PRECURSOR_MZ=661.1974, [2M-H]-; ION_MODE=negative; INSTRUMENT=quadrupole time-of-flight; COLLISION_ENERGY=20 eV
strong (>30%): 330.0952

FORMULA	C15H16F3NO4
GROUPS	carboxylic acid; amide; benzene ring; piperidine; trifluoromethyl
SMILES	c1(CC(=O)N2CCC(C(=O)O)CC2)ccc(OC(F)(F)F)cc1
